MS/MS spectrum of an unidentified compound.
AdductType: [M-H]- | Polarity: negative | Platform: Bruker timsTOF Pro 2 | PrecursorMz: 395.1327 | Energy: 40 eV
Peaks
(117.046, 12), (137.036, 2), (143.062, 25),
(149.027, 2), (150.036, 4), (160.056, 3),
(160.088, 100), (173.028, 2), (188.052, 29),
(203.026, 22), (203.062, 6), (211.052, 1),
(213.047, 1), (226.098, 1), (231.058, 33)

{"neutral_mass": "396.1398", "precursor_ion": "C21H17F2N4O2-", "fragments": "231.058 C12H8FN2O2-; 188.052 C11H7FNO-; 160.088 C9H10N3-", "formula": "C21H18F2N4O2", "rdbe": "14", "groups": "amide, benzene ring, imidazole, aryl fluoride", "smiles": "CC(NC(=O)CCc1ncc(-c2c(F)cccc2F)o1)c1nc2ccccc2[nH]1"}
